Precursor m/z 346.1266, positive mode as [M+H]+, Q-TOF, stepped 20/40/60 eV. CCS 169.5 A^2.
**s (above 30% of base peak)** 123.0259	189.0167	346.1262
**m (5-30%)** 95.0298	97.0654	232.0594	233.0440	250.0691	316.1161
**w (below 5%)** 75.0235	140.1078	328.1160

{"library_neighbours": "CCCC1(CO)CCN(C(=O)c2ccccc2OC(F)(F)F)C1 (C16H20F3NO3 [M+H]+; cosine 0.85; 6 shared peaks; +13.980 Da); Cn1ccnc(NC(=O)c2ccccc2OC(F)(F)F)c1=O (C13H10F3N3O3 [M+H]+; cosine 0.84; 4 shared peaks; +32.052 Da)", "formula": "C16H18F3NO4", "fragments": "328.1160 C16H17F3NO3+, 316.1161 C15H17F3NO3+, 250.0691 C10H11F3NO3+, 233.0440 C10H8F3O3+, 189.0167 C8H4F3O2+, 140.1078 C8H14NO+, 97.0654 C6H9O+", "smiles": "C(F)(F)(F)Oc1ccccc1C(=O)N1CCOC2(CCOCC2)C1", "name": "4-[2-(trifluoromethoxy)benzoyl]-1,9-dioxa-4-azaspiro[5.5]undecane"}
